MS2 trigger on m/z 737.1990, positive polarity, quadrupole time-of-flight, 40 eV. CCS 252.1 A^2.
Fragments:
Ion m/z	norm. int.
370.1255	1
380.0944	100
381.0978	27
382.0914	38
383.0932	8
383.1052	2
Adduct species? [2M+Na]+
Q: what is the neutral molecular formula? C19H17ClFN3O
